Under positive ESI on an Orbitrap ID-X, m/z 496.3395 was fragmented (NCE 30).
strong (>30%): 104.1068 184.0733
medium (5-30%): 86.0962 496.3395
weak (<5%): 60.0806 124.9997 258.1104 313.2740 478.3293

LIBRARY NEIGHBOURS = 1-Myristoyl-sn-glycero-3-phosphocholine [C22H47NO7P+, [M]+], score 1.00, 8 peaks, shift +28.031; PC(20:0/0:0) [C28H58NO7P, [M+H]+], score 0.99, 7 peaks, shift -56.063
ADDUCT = [M]+
FORMULA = C24H51NO7P+
FRAGMENTS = 478.3293 C24H49NO6P+; 184.0733 C5H15NO4P+; 104.1068 C5H14NO+; 86.0962 C5H12N+
NEUTRAL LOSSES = H2O (water) to 478.3293
DIAGNOSTIC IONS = 184.0733 = phosphocholine head group; 104.1068 = choline
SMILES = CCCCCCCCCCCCCCCC(=O)OCC(O)COP(=O)(O)OCC[N+](C)(C)C
